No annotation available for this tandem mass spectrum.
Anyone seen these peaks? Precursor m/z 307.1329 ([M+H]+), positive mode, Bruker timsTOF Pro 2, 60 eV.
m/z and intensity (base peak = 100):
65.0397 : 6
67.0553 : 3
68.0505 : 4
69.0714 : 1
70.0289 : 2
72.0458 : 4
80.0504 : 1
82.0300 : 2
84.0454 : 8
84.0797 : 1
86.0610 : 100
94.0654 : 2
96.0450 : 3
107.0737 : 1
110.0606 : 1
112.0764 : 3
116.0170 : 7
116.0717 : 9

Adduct [M+H]+ -> M = 307.1329 - 1.0073 = 306.1256 Da
10 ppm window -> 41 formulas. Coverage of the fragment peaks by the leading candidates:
C11H20FN4O3P -0.3 ppm, 100%
C10H16F2N6O3 +1.4 ppm, 100%
C13H18N6OS -2.1 ppm, 100%
C12H22N2O5S +2.2 ppm, 100%
C10H19FN6O2S -5.9 ppm, 100%
Both C12H22N2O5S and C10H16F2N6O3 annotate the same product ions, yet the formula is C12H22N2O5S (+2.2 ppm, RDBE 3).
Formulas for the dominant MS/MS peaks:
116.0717 C5H10NO2+, loss of C7H13NO3S
116.0170 C4H6NOS+, loss of C8H17NO4
112.0764 C6H10NO+, loss of C6H13NO4S
86.0610 C4H8NO+, loss of C8H15NO4S
84.0454 C4H6NO+, loss of C8H17NO4S
72.0458 C3H6NO+, loss of C9H17NO4S
68.0505 C4H6N+, loss of C8H17NO5S
67.0553 C5H7+, loss of C7H16N2O5S
65.0397 C5H5+, loss of C7H18N2O5S
What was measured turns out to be C(=O)(NC)C1CN(S(=O)(=O)C2(COC)CC2C)CCO1, i.e. C12H22N2O5S.
